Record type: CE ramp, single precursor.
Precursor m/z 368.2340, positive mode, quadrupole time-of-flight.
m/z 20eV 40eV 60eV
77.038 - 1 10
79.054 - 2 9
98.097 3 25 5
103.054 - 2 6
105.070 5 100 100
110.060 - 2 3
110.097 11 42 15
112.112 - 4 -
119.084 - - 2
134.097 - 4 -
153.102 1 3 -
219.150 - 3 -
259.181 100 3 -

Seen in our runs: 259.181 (C16H23N2O+) tops the low-energy scan, 105.070 (C8H9+) tops the high-energy scan.
Question: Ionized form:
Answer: [M+H]+
Question: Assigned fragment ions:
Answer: 259.181 C16H23N2O+; 110.097 C7H12N+; 105.070 C8H9+; 98.097 C6H12N+; 77.038 C6H5+
Question: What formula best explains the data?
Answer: C22H29N3O2
Question: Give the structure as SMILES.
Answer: Cc1ccccc1CNC(=O)C(C)N1CCC(Oc2ccncc2C)CC1
